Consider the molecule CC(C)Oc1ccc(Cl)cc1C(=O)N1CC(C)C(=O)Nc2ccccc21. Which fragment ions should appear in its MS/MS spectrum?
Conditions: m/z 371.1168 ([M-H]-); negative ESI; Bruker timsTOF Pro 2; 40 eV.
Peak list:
85.0293; 7 / 117.0448; 5 / 126.9951; 47 / 133.0401; 15 / 157.0771; 56 /
175.0872; 100 / 201.0668; 23 / 243.0331; 67 / 244.0170; 20 / 273.0428; 10 /
311.0594; 11 / 329.0712; 93
Collision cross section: 182.6
